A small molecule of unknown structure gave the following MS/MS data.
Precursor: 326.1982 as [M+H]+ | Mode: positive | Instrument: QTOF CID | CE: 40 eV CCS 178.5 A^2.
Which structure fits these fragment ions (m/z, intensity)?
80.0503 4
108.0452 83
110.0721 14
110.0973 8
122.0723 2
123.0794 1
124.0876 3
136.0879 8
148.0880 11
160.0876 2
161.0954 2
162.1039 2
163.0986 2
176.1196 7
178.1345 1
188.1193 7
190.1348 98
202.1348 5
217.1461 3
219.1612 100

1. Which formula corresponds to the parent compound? C18H23N5O
2. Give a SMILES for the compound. [nH]1cc(C)c(C(=O)N2CC(c3nc(C4CC4)n[nH]3)C(C3CC3)C2)c1
